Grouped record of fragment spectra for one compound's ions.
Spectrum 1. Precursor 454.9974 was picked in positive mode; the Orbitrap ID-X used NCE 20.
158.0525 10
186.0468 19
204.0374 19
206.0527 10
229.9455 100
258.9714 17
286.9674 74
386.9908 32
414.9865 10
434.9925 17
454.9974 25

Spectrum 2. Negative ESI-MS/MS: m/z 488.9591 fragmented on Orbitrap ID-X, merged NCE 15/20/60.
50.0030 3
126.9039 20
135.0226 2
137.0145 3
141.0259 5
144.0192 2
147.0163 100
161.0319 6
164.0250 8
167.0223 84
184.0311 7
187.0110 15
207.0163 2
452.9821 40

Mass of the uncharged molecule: 453.9901 from 454.9974 as [M+H]+; 453.9897 from 488.9591 as [M+Cl]-.
Formula: C14H11F4IN4O
Fragments: from the [M+Cl]- precursor, 452.9821 C14H10F4IN4O-, 167.0223 C5H3F4N2-, 161.0319 C6H4F3N2-, 147.0163 C5H2F3N2-, 126.9039 I-
Name: 2-[3,5-bis(difluoromethyl)-1H-pyrazol-1-yl]-N'-(3-iodobenzylidene)acetohydrazide
Smiles: O=C(Cn1nc(C(F)F)cc1C(F)F)NN=Cc1cccc(I)c1
